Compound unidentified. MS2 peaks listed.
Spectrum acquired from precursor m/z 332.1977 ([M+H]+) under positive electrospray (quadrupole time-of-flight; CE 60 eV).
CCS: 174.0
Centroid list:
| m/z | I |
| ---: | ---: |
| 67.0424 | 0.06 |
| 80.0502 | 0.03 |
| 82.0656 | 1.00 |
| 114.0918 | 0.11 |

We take [M+H]+, so the intact neutral weighs 332.1977 - 1.0073 = 331.1904 Da.
Elemental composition C18H25N3O3 (+2.5 ppm, RDBE 8), picked from 24 formulas within 10 ppm.
Fragment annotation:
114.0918 C6H12NO+, loss of C12H14N2O2
82.0656 C5H8N+, loss of C13H18N2O3
67.0424 C4H5N+, loss of C14H21N2O3
What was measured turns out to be COC1CC(C(=O)NCc2cccc(N3CCCC3=O)c2)N(C)C1, i.e. C18H25N3O3.
